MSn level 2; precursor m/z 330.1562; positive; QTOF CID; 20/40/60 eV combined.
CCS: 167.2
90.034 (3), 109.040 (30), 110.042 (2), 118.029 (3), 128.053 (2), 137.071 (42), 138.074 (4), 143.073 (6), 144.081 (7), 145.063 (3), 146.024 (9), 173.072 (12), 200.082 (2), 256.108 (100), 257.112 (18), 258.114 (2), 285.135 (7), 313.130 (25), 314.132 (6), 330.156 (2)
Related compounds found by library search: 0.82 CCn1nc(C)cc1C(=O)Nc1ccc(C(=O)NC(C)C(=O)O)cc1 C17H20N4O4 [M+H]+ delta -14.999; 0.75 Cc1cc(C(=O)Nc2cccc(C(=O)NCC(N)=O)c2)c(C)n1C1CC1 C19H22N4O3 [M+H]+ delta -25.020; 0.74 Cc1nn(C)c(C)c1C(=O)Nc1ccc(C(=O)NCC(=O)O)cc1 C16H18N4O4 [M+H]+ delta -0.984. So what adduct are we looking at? [M+H]+. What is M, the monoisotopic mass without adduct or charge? 329.1488. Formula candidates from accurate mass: C16H19N5O3 (+0.4 ppm), C8H21ClFN9O2 (-0.5 ppm), C13H25F2NO4S (+5.1 ppm), C16H22ClF2N3 (+5.7 ppm), C8H24ClN9OS (-7.2 ppm); 40 CHNOPSFCl formulas within 10 ppm. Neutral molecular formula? C16H19N5O3. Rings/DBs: 10. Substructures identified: amide; benzene ring; pyrazole. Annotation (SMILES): CCn1nc(C)cc1C(=O)Nc1cccc(C(=O)NCC(N)=O)c1.
